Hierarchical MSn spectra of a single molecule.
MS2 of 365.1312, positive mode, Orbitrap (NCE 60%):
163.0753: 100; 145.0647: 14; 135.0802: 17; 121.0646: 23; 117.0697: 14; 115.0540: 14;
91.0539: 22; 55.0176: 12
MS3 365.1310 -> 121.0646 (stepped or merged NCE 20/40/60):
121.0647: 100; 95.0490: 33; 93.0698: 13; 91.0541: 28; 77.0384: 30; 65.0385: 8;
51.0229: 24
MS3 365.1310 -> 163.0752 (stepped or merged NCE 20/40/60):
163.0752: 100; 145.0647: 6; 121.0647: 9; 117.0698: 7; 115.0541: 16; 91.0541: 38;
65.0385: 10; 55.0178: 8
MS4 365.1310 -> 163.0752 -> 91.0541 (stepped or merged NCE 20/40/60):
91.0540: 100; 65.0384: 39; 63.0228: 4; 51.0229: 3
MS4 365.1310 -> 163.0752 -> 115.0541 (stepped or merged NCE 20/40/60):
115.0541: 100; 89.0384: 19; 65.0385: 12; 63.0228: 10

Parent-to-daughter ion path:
C18H19F2N2O4+ -(C10H10F2N2O3)-> C8H9O+
C18H19F2N2O4+ -(C8H8F2N2O2)-> C10H11O2+ -(C3H4O2)-> C7H7+
C18H19F2N2O4+ -(C8H8F2N2O2)-> C10H11O2+ -(CH4O2)-> C9H7+
Ionization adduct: [M+H]+. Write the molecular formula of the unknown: C18H18F2N2O4. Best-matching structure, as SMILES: CCc1c(C(=O)NNC(=O)C(O)c2cc(F)cc(F)c2)ccc(O)c1C.
